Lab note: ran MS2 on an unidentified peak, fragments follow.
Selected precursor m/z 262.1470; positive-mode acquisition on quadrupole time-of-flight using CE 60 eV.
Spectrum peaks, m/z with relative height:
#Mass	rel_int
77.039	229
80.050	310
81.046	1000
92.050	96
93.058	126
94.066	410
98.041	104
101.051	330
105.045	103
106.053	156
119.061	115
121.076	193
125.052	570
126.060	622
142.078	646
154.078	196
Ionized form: [M+H]+
Neutral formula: C13H16FN5
Predicted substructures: aniline nitrogen; pyrrolidine; pyrazole; pyrimidine; aryl fluoride
Inferred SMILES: Cc1nc(C)c(F)c(N2CCCC2c2ccn[nH]2)n1
